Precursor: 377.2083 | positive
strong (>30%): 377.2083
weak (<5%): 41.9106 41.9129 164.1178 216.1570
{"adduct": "[M+H]+", "neutral_mass": "376.2012", "candidate_formulas": "C21H24N6O (-0.4 ppm), C18H33FN2OS2 (-2.2 ppm), C16H24F4N6 (+3.1 ppm), C18H30F2N2O2S (+3.8 ppm); 31 CHNOPSFCl formulas within 5 ppm", "formula": "C21H24N6O", "groups": "benzene ring, piperazine, pyrimidine", "smiles": "CC(C)c1nccc(N2CCN(c3cc(=O)[nH]nc3-c3ccccc3)CC2)n1", "instrument": "Orbitrap ID-X", "collision_energy": "NCE 20%"}
